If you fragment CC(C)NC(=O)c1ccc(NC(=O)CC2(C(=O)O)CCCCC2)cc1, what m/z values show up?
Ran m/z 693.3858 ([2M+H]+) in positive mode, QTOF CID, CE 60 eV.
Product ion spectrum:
+++ [above 30% of base peak]	347.1966, 301.1915 [C18H25N2O2+]
++ [5-30%]	329.1864 [C19H25N2O3+], 259.1437, 216.1387 [C14H18NO+], 205.0978 [C11H13N2O2+], 179.1189 [C10H15N2O+], 120.0446 [C7H6NO+]
